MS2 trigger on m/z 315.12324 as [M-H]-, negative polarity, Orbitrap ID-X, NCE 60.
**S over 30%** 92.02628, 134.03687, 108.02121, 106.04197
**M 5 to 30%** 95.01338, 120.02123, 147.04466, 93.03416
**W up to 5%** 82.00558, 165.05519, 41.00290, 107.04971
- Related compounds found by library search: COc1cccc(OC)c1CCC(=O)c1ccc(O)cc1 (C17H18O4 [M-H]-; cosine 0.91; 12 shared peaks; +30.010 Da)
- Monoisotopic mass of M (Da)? 316.1311
- Formula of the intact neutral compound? C18H20O5
- Label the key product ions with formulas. 147.04466 C9H7O2-, 134.03687 C8H6O2-, 120.02123 C7H4O2-, 106.04197 C7H6O-, 92.02628 C6H4O-
- Biosynthetic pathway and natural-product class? Shikimates and Phenylpropanoids > Flavonoids
- Molecule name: Loureirin B
- Best-matching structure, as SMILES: COc1cc(OC)c(CCC(=O)c2ccc(O)cc2)c(OC)c1
